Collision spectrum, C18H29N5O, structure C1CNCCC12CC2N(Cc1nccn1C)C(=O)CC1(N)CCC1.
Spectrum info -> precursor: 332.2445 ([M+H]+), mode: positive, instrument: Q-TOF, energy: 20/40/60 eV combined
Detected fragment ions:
intense [> 30 %]: 95.061 [C5H7N2+]; 315.218 [C18H27N4O+]; 332.244 [C18H30N5O+]
moderate [5–30 %]: 83.060 [C4H7N2+]; 110.097 [C7H12N+]; 112.087 [C5H10N3+]; 221.177 [C12H21N4+]; 263.187 [C14H23N4O+]
CCS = 180.4
